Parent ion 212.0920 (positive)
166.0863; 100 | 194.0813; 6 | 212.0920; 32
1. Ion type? [M+H]+
2. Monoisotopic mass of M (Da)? 211.0845
3. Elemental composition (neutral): C10H13NO4
4. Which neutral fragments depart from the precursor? H2O (water) to 194.0813, CH2O2 (formic acid (or H2O + CO)) to 166.0863
5. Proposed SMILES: c1cc(C)cc(=O)n1CC(C)(O)C(=O)O
6. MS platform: Orbitrap ID-X
7. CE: NCE 20
